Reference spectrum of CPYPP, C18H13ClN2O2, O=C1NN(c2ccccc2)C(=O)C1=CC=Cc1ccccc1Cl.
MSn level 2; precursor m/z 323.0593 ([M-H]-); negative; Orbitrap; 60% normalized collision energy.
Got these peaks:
dominant: m/z 41.998	92.050	140.050
